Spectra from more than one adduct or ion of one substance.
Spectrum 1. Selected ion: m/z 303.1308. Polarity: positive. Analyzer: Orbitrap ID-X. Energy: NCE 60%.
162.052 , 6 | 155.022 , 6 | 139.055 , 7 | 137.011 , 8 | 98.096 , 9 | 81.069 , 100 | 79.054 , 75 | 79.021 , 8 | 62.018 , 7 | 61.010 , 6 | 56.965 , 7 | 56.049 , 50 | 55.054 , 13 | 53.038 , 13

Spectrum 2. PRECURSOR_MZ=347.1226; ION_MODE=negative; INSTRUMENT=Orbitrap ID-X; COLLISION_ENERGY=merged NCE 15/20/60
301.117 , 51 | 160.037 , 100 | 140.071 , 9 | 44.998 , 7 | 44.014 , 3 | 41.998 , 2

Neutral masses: 302.1235 from 303.1308 as [M+H]+; 302.1244 from 347.1226 as [M+HCOO]-.
Q: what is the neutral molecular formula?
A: C14H17F3N2O2
Q: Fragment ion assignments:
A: from the [M+H]+ precursor, 81.069 C6H9+; 79.054 C6H7+; 56.049 C3H6N+; 55.054 C4H7+; 53.038 C4H5+
Q: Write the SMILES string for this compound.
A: c1ccc(C(F)(F)F)cc1NC(=O)NCCC(O)C1CC1
